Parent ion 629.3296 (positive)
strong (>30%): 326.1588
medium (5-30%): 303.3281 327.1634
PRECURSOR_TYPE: [2M+Na]+. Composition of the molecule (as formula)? C15H21N5O2. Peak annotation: 326.1588 C15H21N5NaO2+. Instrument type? Bruker timsTOF Pro 2. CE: 20 eV. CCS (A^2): 239.9.
